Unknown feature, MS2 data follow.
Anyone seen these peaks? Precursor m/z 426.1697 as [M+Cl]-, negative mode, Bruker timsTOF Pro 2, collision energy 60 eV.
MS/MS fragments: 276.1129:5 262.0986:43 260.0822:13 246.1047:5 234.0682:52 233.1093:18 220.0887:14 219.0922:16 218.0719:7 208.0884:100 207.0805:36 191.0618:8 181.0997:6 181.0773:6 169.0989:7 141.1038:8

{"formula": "C22H25N5O2", "groups": "amide, lactam, tertiary amine, benzene ring, imidazole", "smiles": "CN(C)CCN1CC(C(=O)Nc2cccc(-c3nc4ccccc4[nH]3)c2)CC1=O"}
